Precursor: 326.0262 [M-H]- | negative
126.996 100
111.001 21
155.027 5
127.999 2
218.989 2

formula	C14H14ClNO4S
fragments	155.027 C8H8ClO-, 126.996 C6H4ClO-, 111.001 C6H4Cl-
rdbe	8
smiles	CCOc1ccc(Cl)cc1S(=O)(=O)Nc1ccccc1O
instrument	Bruker timsTOF Pro 2
collision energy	40 eV
ccs	166.3
